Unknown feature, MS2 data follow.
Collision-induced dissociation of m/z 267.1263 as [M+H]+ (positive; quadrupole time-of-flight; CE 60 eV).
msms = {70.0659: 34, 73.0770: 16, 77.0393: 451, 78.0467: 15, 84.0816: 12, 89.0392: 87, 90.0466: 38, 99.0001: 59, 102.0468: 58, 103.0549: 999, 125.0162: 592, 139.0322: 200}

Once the [M+H]+ adduct is accounted for, M = 267.1263 - 1.0073 = 266.1190 Da.
Accurate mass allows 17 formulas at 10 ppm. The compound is C14H19ClN2O (+1.6 ppm, 6 rings plus double bonds).
Annotated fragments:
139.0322 C8H8Cl+, loss of C6H12N2O
125.0162 C7H6Cl+, loss of C7H14N2O; chlorobenzyl
103.0549 C8H7+, loss of C6H13ClN2O
89.0392 C7H5+, loss of C7H15ClN2O
77.0393 C6H5+, loss of C8H15ClN2O; phenyl
Observed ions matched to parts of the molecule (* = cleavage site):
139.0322 *CCc1ccccc1Cl
125.0162 *Cc1ccccc1Cl
103.0549 *CCc1ccccc1*
89.0392 *Cc1ccccc1*
Solution: 3-(2-chlorophenyl)-N-methyl-N-(pyrrolidin-3-yl)propanamide (C14H19ClN2O), SMILES CN(C(=O)CCc1ccccc1Cl)C1CCNC1.
